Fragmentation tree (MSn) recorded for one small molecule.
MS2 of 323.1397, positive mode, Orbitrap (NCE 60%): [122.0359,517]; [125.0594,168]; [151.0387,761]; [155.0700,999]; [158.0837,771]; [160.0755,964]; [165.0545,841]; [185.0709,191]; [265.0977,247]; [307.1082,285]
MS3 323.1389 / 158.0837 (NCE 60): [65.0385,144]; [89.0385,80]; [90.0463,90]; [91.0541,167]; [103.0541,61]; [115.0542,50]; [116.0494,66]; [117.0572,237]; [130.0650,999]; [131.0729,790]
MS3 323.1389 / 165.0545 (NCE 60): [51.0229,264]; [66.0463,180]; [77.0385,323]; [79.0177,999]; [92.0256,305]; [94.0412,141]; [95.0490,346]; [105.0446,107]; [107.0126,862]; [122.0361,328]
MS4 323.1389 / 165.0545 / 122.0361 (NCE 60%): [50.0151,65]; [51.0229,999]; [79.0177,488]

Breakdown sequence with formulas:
C19H19N2O3+, minus C9H9O3 gives C10H10N2+
C19H19N2O3+, minus C10H10N2 gives C9H9O3+, minus C2H3O gives C7H6O2+
adduct: [M+H]+
formula: C19H18N2O3
smiles: COc1cc(OC)cc(C(=O)Nc2cccc3nc(C)ccc23)c1
name: 3,5-dimethoxy-N-(2-methylquinolin-5-yl)benzamide
